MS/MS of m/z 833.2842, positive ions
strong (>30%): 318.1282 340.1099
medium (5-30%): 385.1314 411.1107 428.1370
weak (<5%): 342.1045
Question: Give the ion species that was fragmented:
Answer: [2M+Na]+
Question: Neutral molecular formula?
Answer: C18H23N5O4S
Question: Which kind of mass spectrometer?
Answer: Bruker timsTOF Pro 2
Question: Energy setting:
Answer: 60 eV
Question: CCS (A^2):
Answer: 268.6
